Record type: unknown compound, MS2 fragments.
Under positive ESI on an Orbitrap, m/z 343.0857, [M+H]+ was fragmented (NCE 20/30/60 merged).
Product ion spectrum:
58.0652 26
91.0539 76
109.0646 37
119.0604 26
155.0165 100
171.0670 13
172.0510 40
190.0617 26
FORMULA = C16H14N4O3S
SMILES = Cc1ccc(S(=O)(=O)NC(=O)c2cnn(-c3ccccc3)n2)cc1
